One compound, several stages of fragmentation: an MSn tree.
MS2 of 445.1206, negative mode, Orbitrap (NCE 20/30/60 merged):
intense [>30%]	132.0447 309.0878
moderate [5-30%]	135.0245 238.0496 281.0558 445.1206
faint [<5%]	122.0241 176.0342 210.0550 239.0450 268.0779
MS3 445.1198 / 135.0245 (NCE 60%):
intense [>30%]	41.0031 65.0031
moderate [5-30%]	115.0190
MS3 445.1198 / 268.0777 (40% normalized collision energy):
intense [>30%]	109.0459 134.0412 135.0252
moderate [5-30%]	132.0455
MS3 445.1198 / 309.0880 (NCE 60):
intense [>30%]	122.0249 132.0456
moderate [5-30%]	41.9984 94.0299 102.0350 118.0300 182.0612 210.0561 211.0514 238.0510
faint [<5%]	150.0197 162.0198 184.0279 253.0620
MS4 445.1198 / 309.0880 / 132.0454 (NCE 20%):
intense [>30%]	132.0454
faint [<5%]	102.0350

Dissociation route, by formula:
C25H18FN2O5-, minus C9H7NO3 gives C16H11FNO2-
C25H18FN2O5-, minus C8H5FO gives C17H13N2O4-, minus C9H7NO3 gives C8H6NO-
adduct	[M-H]-
formula	C25H19FN2O5
smiles	O=C(Cc1ccc(F)cc1)Nc1c(C(=O)Nc2ccc3c(c2)OCCO3)oc2ccccc12
